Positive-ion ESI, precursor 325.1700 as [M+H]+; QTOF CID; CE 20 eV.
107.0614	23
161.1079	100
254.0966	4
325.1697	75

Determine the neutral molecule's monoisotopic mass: 324.1620
Neutral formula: C15H24N4O2S
Annotated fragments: 254.0966 C11H16N3O2S+, 161.1079 C10H13N2+, 107.0614 C6H7N2+
Give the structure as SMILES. C1CN(c2ccccn2)CCC1N(C)S(=O)(=O)N1CCCC1
